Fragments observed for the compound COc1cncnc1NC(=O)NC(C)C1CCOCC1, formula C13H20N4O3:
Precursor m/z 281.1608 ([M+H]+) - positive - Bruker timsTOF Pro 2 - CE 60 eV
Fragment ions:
[79.030, 2]; [83.049, 35]; [109.028, 3]; [109.040, 5]; [111.043, 100]; [126.067, 27]; [137.022, 2]
